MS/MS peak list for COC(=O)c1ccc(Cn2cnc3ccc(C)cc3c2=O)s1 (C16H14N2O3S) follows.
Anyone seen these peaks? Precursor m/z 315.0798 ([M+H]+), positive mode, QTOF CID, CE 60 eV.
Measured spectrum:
mz_array <- c(65.039, 68.026, 84.003, 94.996, 96.003, 97.011, 99.027, 111.998, 123.998, 127.022, 155.017)
intensity_array <- c(10, 3, 24, 6, 11, 20, 19, 34, 5, 100, 17)
ion <- c(NA, NA, "C4H4S+", "C5H3S+", "C5H4S+", "C5H5S+", "C5H7S+", "C5H4OS+", "C6H4OS+", "C6H7OS+", "C7H7O2S+")
CCS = 176.2
